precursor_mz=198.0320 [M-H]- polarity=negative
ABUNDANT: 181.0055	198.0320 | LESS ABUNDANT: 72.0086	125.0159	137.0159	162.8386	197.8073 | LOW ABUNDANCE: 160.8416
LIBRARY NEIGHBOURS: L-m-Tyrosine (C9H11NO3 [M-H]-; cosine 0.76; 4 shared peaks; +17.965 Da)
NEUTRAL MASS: 199.0400
FORMULA: C9H10ClNO2
FRAGMENTS: 181.0055 C9H6ClO2-, 137.0159 C8H6Cl-, 72.0086 C2H2NO2-
CLASS: Amino acids, peptides, and analogues
SMILES: NC(Cc1ccc(Cl)cc1)C(=O)O
NAME: Fenclonine
INSTRUMENT: Orbitrap ID-X
COLLISION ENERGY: stepped or merged NCE 20/30/60
